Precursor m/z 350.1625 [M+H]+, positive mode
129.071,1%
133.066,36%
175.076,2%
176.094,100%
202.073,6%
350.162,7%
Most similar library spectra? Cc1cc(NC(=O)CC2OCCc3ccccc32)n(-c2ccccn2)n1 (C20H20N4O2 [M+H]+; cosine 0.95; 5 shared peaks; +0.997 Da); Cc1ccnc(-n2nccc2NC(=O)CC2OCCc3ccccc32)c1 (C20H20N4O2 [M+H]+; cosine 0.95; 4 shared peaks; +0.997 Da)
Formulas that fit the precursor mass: C16H20FN5O3 (+0.6 ppm), C19H19N5O2 (+3.9 ppm), C8H25ClFN9OS (-6.6 ppm); 51 CHNOPSFCl formulas within 10 ppm
So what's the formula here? C19H19N5O2
Double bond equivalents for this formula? 13
Compound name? 2-(3,4-dihydro-1H-2-benzopyran-1-yl)-N-[1-(6-methylpyridazin-3-yl)-1H-pyrazol-5-yl]acetamide
Output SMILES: Cc1ccc(-n2nccc2NC(=O)CC2OCCc3ccccc32)nn1
Which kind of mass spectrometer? Bruker timsTOF Pro 2
Which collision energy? 20 eV
